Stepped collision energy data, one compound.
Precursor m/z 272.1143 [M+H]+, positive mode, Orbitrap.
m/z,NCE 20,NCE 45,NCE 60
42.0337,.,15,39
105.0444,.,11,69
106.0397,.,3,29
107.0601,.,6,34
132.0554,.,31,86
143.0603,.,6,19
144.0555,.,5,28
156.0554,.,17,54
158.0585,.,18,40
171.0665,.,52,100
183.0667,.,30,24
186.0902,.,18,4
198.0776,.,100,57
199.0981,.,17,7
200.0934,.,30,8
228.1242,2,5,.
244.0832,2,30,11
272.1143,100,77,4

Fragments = 244.0832 C11H10N5O2+, 200.0934 C10H10N5+, 198.0776 C10H8N5+, 183.0667 C10H7N4+, 107.0601 C6H7N2+
Formula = C13H13N5O2
Smiles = CCn1ncc(-c2ccnc3cc(C(=O)O)nn23)c1C
